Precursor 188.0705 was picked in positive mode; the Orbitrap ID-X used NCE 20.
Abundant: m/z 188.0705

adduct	[M+H]+
formula	C11H9NO2
rdbe	8
